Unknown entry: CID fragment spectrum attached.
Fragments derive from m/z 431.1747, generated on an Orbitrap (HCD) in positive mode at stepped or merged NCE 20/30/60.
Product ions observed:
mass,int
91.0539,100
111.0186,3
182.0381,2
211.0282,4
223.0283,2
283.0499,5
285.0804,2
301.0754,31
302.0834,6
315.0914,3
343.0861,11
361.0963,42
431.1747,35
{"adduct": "[M+H]+", "formula": "C21H26N4O4S", "smiles": "CCCCCOC(=O)CSc1nc2c(c(=O)n(Cc3ccccc3)c(=O)n2C)n1C"}
